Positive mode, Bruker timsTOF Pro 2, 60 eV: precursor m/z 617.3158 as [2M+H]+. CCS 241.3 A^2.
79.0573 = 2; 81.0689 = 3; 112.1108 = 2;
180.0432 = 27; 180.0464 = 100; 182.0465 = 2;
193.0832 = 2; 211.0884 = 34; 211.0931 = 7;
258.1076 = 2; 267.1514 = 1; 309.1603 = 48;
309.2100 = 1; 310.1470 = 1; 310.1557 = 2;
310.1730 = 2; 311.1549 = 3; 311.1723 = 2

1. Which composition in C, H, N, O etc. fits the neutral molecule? C16H21FN2O3
2. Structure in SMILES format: C1(CN(C)C(=O)c2cc(NC(C)=O)ccc2F)CCCCO1
3. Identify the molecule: 5-acetamido-2-fluoro-N-methyl-N-[(oxan-2-yl)methyl]benzamide
